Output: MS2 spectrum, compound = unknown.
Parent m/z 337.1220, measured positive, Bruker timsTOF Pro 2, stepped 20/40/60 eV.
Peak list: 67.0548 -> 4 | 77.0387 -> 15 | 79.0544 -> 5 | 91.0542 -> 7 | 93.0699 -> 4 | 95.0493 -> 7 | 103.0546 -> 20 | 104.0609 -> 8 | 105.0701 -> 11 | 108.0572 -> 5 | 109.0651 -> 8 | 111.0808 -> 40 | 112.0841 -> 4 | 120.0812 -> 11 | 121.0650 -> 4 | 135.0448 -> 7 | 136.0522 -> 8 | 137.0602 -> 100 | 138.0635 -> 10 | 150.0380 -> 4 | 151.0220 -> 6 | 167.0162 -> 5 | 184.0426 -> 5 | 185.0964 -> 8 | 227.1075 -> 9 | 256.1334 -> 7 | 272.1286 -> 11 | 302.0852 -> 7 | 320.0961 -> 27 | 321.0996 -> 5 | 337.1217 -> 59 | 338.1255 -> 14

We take [M+H]+, so the intact neutral weighs 337.1220 - 1.0073 = 336.1147 Da.
Tolerance 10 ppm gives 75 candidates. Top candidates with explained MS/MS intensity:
C9H20N8O2S2 -1.0 ppm, 87%
C16H20N2O4S +1.0 ppm, 92%
C11H21ClN6O2S +3.6 ppm, 89%
C10H21N6O3PS +4.1 ppm, 92%
Coverage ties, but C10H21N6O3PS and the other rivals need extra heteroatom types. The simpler C16H20N2O4S is right (+1.0 ppm; RDBE 8).
The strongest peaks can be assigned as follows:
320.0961 C16H18NO4S+, loss of ammonia (H3N)
137.0602 C8H9O2+, loss of C8H12N2O2S
111.0808 C7H11O+, loss of C9H10N2O3S
103.0546 C8H7+, loss of C8H14N2O4S
77.0387 C6H5+, loss of C10H16N2O4S; phenyl
Spectrum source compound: Cc1oc(C)c(C(=O)NCCc2ccc(S(N)(=O)=O)cc2)c1C, C16H20N2O4S.
